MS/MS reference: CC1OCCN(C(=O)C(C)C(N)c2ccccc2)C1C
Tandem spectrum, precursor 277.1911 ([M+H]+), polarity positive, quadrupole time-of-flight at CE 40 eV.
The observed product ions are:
70.0291 29 C3H4NO+
79.0544 16 C6H7+
86.0603 35 C4H8NO+
91.0545 17 C7H7+
106.0658 100 C7H8N+
114.0916 22 C6H12NO+
116.1074 31 C6H14NO+
142.0867 23 C7H12NO2+
